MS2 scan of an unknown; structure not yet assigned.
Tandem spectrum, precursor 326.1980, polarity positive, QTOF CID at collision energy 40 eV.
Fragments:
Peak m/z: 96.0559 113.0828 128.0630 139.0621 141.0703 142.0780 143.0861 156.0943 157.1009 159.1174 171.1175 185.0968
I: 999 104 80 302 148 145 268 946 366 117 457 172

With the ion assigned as [M+H]+, the free molecule has mass 326.1980 - 1.0073 = 325.1907.
22 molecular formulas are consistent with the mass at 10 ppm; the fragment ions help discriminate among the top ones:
C18H23N5O +1.4 ppm, 91%
C15H24FN5O2 -2.1 ppm, 83%
C16H28N3O2P -3.7 ppm, 73%
C13H23F4N5 +5.4 ppm, 55%
C15H27N5OS -8.9 ppm, 83%
Fragment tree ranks C18H23N5O first (+1.4 ppm, RDBE 10).
Here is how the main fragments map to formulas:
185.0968 C13H13O+, loss of C5H11N5
171.1175 C13H15+, loss of C5H9N5O
159.1174 C12H15+, loss of C6H9N5O
156.0943 C12H12+, loss of C6H12N5O
143.0861 C11H11+, loss of C7H13N5O
142.0780 C11H10+, loss of C7H14N5O
141.0703 C11H9+, loss of C7H15N5O
139.0621 C5H7N4O+, loss of C13H17N
96.0559 C4H6N3+, loss of C14H18N2O
Everything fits Cc1cc(C)cc(C2=CCN(C(=O)NCc3ncn(C)n3)CC2)c1, a C18H23N5O molecule.
